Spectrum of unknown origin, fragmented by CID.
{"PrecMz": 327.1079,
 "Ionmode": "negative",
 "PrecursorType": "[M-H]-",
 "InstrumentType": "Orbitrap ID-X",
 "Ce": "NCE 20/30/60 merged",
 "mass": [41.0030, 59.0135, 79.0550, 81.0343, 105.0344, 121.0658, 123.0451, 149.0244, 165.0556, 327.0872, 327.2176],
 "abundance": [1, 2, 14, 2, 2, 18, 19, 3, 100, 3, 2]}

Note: [M-H]- assumed; M = 327.1079 + 1.0073 = 328.1152 Da.
Candidates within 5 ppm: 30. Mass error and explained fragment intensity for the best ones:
C15H20O8 -2.0 ppm, 100%
C11H16F4N4O3 -2.1 ppm, 98%
C16H21FO4S +2.2 ppm, 100%
C10H17N8O3P -2.9 ppm, 100%
C16H24O3S2 -4.6 ppm, 100%
Rather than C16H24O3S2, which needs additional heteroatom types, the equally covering C15H20O8 is selected (-2.0 ppm, RDBE 6).
Diagnostic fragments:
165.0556 C9H9O3-, loss of an anhydrohexose (C6H10O5)
123.0451 C7H7O2-, loss of C8H12O6
121.0658 C8H9O-, loss of C7H10O7
79.0550 C6H7-, loss of C9H12O8
Which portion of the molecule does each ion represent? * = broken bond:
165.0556 *Oc1cc(C)c(C(C)=O)c(O)c1
123.0451 *Oc1cc(C)c(*)c(O)c1
So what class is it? Carbohydrates and carbohydrate conjugates
The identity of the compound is Oc1cc(OC2OC(CO)C(O)C(O)C2O)cc(C)c1C(C)=O, formula C15H20O8.
